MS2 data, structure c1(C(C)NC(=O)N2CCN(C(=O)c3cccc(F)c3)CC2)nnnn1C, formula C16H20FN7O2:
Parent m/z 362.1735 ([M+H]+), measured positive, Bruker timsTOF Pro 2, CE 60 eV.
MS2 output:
+++, above 30% of base peak: 95.030 123.025
++, 5-30%: 75.023
+, below 5%: 70.029 74.015 113.045
CCS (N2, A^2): 174.7
